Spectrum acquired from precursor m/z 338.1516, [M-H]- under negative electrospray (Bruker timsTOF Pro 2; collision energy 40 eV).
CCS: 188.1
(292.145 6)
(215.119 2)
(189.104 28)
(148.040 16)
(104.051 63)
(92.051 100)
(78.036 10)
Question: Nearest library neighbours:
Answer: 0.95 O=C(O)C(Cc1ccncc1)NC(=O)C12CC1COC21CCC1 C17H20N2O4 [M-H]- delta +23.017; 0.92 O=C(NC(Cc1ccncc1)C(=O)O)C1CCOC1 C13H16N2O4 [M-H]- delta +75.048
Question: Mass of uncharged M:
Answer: 339.1583
Question: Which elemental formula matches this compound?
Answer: C19H21N3O3
Question: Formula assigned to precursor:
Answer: C19H20N3O3-
Question: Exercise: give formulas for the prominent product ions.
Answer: 189.104 C11H13N2O-; 104.051 C7H6N-; 92.051 C6H6N-
Question: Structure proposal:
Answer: O=C(NC(Cc1ccncc1)C(=O)O)c1cccc(N2CCCC2)c1
